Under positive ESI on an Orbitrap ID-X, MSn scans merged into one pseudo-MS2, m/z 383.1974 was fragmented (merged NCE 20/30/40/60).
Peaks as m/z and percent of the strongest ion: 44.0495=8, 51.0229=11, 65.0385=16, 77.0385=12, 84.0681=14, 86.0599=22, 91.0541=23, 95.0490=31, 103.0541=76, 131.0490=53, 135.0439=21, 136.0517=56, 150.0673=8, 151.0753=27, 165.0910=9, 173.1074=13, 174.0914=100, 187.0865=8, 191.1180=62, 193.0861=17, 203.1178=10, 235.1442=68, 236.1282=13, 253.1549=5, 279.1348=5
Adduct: [M+H]+
Formula: C22H26N2O4
Smiles: COc1cccc(CCC(=O)N2CCNC(=O)CC2c2ccccc2)c1OC
